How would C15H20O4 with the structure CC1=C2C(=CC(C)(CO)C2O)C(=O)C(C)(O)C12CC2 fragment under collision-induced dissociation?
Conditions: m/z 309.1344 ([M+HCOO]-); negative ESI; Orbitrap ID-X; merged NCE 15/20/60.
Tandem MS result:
peak_mz,Abundance,ion
44.9977,1.00,
197.0963,0.03,
215.1075,0.04,C14H15O2-
233.1185,0.11,C14H17O3-
309.1351,0.06,
